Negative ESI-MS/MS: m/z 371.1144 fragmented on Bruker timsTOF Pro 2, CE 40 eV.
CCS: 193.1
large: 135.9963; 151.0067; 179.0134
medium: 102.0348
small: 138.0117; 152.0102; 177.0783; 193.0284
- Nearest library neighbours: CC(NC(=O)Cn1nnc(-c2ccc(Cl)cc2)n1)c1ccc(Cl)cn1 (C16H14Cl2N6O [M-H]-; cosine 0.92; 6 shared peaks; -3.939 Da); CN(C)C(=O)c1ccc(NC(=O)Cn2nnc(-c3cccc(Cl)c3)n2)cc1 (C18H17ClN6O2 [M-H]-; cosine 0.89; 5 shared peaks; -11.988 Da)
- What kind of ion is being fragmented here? [M-H]-
- Monoisotopic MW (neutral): 372.1214
- Which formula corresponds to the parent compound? C16H17ClN8O
- Interpreted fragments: 179.0134 C7H4ClN4-
- What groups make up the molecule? amide, benzene ring, aryl chloride
- Putative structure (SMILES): Cc1nc2n(n1)CC(NC(=O)Cn1nnc(-c3ccc(Cl)cc3)n1)CC2
